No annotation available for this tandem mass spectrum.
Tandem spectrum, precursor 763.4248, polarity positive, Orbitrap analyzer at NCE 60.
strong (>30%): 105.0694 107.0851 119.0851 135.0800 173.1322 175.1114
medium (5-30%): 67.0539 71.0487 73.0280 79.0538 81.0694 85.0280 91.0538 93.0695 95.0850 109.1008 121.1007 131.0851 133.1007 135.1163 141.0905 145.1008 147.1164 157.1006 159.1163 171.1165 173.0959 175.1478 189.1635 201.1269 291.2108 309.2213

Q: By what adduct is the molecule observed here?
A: [M+H]+
Q: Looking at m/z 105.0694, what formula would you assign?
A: C8H9+
Q: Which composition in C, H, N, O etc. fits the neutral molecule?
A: C41H62O13
Q: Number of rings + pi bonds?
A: 11
Q: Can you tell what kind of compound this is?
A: Lipids and lipid-like molecules > Steroids and steroid derivatives
Q: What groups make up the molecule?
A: ketone; alcohol; glycoside; steroid-type tetracycle
Q: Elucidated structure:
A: CC(C)C1=CC(=O)C(C)(C2C(O)CC3(C)C4CC=C5C(CCC(OC6OCC(O)C(O)C6OC6OC(C)C(O)C(O)C6O)C5(C)C)C4(C)C(=O)CC23C)O1
Q: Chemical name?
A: Picfeltarraenin IA
